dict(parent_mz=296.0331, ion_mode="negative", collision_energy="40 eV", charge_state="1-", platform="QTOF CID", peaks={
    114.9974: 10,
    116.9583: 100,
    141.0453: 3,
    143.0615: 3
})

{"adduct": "[M-H]-", "neutral_mass": "297.0406", "formula": "C12H12FN3OS2", "fragments": "116.9583 C2HN2S2-", "smiles": "O=C(CSc1nncs1)NCCc1ccccc1F"}
